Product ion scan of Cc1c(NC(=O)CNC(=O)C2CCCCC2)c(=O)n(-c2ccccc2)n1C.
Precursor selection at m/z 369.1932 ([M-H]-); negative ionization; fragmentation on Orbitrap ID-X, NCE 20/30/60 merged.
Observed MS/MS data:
**>30%** 92.0501 [C6H6N-] 123.0557 [C6H7N2O-] 202.0977 [C11H12N3O-] 214.0618 [C11H8N3O2-] 229.0846 [C12H11N3O2-] 230.0924 [C12H12N3O2-] 242.0924 [C13H12N3O2-] 369.1921 [C20H25N4O3-]
**5-30%** 41.9980 [CNO-] 95.0608 [C5H7N2-] 108.0325 [C5H4N2O-] 126.0919 [C7H12NO-]
